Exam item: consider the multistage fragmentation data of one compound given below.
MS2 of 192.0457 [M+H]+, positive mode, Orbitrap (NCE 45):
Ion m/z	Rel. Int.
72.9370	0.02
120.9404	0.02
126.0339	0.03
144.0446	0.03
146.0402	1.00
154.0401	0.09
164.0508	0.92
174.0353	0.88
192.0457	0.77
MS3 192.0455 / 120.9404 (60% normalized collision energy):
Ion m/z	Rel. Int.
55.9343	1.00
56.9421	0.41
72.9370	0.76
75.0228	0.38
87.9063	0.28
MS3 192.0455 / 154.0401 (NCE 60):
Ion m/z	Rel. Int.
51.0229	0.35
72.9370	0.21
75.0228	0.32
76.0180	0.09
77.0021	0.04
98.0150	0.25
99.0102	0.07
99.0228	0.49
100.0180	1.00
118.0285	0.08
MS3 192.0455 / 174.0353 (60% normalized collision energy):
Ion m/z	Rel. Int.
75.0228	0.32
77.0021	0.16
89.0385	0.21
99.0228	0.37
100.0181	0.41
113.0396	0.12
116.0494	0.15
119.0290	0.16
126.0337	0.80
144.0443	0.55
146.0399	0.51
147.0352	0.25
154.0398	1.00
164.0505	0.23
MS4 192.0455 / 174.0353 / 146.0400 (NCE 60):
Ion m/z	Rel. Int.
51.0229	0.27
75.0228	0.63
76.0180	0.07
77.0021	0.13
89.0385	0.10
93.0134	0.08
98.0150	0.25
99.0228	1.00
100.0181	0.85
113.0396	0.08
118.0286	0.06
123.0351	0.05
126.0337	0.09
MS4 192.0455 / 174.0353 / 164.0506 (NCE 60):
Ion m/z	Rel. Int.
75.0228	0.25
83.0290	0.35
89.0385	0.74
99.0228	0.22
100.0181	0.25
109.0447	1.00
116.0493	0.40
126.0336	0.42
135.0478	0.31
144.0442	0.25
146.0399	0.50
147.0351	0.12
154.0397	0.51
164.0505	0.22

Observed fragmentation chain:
C10H7FNO2+, minus H2O gives C10H5FNO+, minus CO gives C9H5FN+
Identify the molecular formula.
C10H6FNO2
SMILES:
O=C(O)c1cc(F)cc2cccnc12
Compound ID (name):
6-Fluoroquinoline-8-carboxylic acid
